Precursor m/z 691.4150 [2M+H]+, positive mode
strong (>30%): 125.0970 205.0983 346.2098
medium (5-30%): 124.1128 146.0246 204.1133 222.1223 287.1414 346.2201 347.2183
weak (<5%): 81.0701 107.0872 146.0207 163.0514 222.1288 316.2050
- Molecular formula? C19H27N3O3
- Annotate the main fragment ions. 222.1223 C11H16N3O2+; 205.0983 C11H13N2O2+; 146.0246 C8H4NO2+; 125.0970 C8H13O+; 124.1128 C8H14N+
- Proposed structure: CC(C)NC(=O)Nc1cccc(C(=O)NC2(C)CCOC2C2CC2)c1
- Which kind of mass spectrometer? Bruker timsTOF Pro 2
- Which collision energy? 60 eV
- CCS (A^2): 265.5
